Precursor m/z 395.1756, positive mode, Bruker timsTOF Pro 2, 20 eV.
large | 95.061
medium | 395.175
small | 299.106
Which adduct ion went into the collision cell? [M+H]+. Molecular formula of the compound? C21H23ClN6. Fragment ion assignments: 299.106 C16H16ClN4+, 95.061 C5H7N2+. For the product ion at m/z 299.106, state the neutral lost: C5H8N2. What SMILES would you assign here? Cc1cc(Cl)c2ncc(C#N)c(N3CCCN(Cc4cnn(C)c4)CC3)c2c1. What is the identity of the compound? 8-chloro-6-methyl-4-{4-[(1-methyl-1H-pyrazol-4-yl)methyl]-1,4-diazepan-1-yl}quinoline-3-carbonitrile.
